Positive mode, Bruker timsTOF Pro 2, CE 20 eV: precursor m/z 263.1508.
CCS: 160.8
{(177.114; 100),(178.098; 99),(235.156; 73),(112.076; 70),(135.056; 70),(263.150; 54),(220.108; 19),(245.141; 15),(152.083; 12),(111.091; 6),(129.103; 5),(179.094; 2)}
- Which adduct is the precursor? [M+H]+
- Monoisotopic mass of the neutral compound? 262.1430
- Formulas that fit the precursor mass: C13H18N4O2 (+2.1 ppm), C10H19FN4O3 (-2.3 ppm), C13H26OS2 (+3.9 ppm), C11H23N2O3P (-4.2 ppm), C8H19ClN8 (+5.4 ppm); 8 CHNOPSFCl formulas within 10 ppm
- Molecular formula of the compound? C13H18N4O2
- Assign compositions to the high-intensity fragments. 235.156 C12H19N4O+; 178.098 C9H12N3O+; 177.114 C9H13N4+
- Enter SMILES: CC1(C)C(=O)NCCN1C(=O)c1n[nH]c2c1CCC2
